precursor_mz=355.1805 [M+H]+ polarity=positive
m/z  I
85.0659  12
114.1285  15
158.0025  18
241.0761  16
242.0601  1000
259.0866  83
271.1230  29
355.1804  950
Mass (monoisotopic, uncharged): 354.1726. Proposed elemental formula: C16H26N4O3S. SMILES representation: O=C(CSc1n[nH]c(=O)n1CC1CCCO1)NC1CCCCCC1. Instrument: Bruker timsTOF Pro 2. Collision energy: 20 eV. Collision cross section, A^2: 191.6.
